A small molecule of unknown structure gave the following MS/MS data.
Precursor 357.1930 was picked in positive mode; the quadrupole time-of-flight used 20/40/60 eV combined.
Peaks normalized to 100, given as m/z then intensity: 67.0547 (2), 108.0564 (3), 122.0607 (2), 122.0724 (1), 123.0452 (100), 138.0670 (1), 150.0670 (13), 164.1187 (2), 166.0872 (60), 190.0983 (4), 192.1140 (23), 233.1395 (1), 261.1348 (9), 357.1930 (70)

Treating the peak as [M+H]+ leaves a neutral of 357.1930 - 1.0073 = 356.1857 Da.
Entry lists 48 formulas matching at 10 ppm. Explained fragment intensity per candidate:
C12H24N10OS +0.6 ppm, 100%
C17H29N2O4P -2.2 ppm, 100%
C19H24N4O3 +2.5 ppm, 100%
Tie-break: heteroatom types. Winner C19H24N4O3 (+2.5 ppm, RDBE 10); runner-up C12H24N10OS needs more element kinds.
With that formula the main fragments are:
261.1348 C13H17N4O2+, loss of C6H8O
192.1140 C10H14N3O+, loss of C9H11NO2
166.0872 C9H12NO2+, loss of C10H13N3O
150.0670 C7H8N3O+, loss of C12H17NO2
123.0452 C7H7O2+, loss of C12H18N4O
Interpreted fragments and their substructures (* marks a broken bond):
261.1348 *C(=O)N1CCOC(c2ccnc(N3CCCC3)n2)C1
123.0452 *C(=O)c1oc(C)cc1C
What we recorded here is 4-(3,5-dimethylfuran-2-carbonyl)-2-[2-(pyrrolidin-1-yl)pyrimidin-4-yl]morpholine, with formula C19H24N4O3 and SMILES Cc1cc(C)c(C(=O)N2CCOC(c3ccnc(N4CCCC4)n3)C2)o1.
